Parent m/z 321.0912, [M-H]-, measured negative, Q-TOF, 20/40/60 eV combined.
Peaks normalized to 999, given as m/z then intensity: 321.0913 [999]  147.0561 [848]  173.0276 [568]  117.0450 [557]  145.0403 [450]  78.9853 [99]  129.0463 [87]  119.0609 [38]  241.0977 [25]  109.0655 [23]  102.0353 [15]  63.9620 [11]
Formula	C15H18N2O4S
Smiles	CS(=O)(=O)CC1(CC(=O)N2CC(=O)Nc3ccccc32)CC1
